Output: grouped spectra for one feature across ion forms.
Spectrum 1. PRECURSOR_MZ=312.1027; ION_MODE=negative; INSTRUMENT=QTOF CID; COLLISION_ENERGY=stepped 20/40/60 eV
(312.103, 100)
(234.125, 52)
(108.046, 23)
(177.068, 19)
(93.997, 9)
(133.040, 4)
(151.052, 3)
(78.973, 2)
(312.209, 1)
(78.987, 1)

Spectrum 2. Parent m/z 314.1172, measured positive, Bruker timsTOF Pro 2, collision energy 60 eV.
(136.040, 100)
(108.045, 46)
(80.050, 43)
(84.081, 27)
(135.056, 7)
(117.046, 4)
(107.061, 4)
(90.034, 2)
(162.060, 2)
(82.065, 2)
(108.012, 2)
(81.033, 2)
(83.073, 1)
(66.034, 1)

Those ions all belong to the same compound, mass 313.1100 from 312.1027 as [M-H]-, 313.1099 from 314.1172 as [M+H]+.
{"formula": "C13H19N3O4S", "fragments": "from the [M-H]- precursor, 234.125 C12H16N3O2-, 177.068 C9H9N2O2-, 133.040 C7H5N2O-, 108.046 C6H6NO-, 93.997 CH4NO2S-", "smiles": "Cc1ccc(C(=O)NC2CCCN(S(C)(=O)=O)C2)c(=O)[nH]1"}
